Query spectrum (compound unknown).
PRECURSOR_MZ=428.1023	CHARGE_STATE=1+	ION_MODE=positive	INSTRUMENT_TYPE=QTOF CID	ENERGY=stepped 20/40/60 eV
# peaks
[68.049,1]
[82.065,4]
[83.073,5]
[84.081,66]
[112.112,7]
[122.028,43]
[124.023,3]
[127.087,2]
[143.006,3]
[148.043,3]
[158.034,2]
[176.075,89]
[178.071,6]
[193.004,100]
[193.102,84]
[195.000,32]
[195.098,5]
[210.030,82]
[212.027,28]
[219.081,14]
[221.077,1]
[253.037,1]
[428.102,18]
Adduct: [M+H]+
Formula: C16H21ClF3N3O3S
Smiles: CCS(=O)(=O)N1CCC(NC(=O)NCc2ccc(C(F)(F)F)cc2Cl)CC1
